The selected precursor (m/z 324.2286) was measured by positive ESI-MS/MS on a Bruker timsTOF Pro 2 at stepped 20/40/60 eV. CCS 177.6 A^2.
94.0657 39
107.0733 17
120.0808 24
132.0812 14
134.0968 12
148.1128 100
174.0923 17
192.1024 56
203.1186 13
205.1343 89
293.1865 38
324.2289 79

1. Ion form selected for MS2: [M+H]+
2. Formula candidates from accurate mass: C17H29N3O3 (+1.3 ppm), C16H34ClNO3 (-4.3 ppm), C15H26FN7 (-6.3 ppm), C12H27F2N7O (-9.9 ppm); 16 CHNOPSFCl formulas within 10 ppm
3. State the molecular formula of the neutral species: C17H29N3O3
4. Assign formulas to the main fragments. 293.1865 C16H25N2O3+, 205.1343 C12H17N2O+, 192.1024 C11H14NO2+, 148.1128 C10H14N+, 94.0657 C6H8N+
5. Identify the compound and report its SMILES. CCOCC(O)CN1CCCCC1c1ccc(C(=O)NC)n1C
